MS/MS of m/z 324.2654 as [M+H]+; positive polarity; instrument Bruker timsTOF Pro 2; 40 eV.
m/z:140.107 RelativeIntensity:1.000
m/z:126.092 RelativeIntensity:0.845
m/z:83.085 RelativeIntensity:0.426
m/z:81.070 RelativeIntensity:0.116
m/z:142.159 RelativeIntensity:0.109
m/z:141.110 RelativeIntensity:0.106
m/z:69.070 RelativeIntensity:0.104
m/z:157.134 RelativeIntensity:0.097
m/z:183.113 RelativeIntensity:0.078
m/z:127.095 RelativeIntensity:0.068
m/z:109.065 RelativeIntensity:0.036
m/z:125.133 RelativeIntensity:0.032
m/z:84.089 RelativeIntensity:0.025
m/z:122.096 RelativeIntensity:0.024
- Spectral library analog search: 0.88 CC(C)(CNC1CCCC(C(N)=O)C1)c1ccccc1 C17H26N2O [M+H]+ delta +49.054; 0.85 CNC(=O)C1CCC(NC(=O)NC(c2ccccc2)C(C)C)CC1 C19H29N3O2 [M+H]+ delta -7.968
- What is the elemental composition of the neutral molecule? C18H33N3O2
- Determine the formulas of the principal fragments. 183.113 C9H15N2O2+, 157.134 C8H17N2O+, 142.159 C9H20N+, 140.107 C8H14NO+, 126.092 C7H12NO+, 83.085 C6H11+, 81.070 C6H9+, 69.070 C5H9+
- Putative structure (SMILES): CCC1CCCCC1CNC(=O)NC1CCC(C(=O)NC)CC1
